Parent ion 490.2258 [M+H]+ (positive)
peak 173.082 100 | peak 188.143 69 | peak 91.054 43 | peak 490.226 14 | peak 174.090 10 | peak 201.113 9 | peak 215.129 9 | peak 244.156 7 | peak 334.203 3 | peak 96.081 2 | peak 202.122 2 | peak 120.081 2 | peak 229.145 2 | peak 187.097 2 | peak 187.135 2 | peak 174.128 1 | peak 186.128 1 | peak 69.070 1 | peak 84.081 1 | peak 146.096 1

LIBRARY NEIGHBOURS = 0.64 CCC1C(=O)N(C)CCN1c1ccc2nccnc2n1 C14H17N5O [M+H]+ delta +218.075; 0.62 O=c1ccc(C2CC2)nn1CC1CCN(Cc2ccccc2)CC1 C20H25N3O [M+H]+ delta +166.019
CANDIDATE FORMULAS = C27H31N5O2S (-2.7 ppm), C24H32ClF4N3O (+3.1 ppm), C19H32FN7O5S (+3.2 ppm), C16H37Cl2N9O2S (+3.5 ppm); 101 CHNOPSFCl formulas within 5 ppm
FORMULA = C27H31N5O2S
FRAGMENTS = 334.203 C20H24N5+, 244.156 C13H18N5+, 215.129 C12H15N4+, 201.113 C11H13N4+, 188.143 C13H18N+, 174.090 C9H10N4+, 173.082 C9H9N4+, 91.054 C7H7+
SMILES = Cc1ccc(S(=O)(=O)n2ccc3c(N(C)C4CN(Cc5ccccc5)CCC4C)ncnc32)cc1
INSTRUMENT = Orbitrap ID-X
COLLISION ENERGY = 45% (normalized)
